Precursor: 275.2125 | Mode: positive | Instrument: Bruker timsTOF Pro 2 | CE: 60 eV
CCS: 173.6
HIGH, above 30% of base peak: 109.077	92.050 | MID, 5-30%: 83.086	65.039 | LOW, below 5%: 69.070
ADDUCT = [M+H]+
FORMULA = C17H26N2O
SMILES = Cc1cccnc1NC(=O)C1CCC(C(C)(C)C)CC1
